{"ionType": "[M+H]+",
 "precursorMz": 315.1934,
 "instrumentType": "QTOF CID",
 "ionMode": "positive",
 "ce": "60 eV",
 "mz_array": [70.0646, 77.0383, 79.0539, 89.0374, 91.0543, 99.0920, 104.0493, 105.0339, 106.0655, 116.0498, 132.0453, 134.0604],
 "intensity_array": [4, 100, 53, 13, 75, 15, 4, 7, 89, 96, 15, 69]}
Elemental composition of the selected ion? C16H23N6O+
Can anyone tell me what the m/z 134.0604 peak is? C8H8NO+
Name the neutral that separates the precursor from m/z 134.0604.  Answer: C8H15N5
MolecularFormula: C16H22N6O
Can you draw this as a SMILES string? CNc1ccccc1C(=O)N1CCN(Cc2n[nH]c(C)n2)CC1
